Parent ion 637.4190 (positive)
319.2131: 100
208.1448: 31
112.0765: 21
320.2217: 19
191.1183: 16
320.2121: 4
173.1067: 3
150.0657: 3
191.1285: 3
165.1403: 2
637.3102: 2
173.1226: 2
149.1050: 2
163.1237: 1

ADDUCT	[2M+H]+
FORMULA	C17H26N4O2
FRAGMENTS	319.2131 C17H27N4O2+, 208.1448 C11H18N3O+, 191.1183 C11H15N2O+, 112.0765 C6H10NO+
GROUPS	amide; lactam; pyrazole
SMILES	CCN1CC(NC(=O)c2cn(C)nc2C2CCCCC2)CC1=O
INSTRUMENT	Bruker timsTOF Pro 2
COLLISION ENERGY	stepped 20/40/60 eV
CCS	244.1
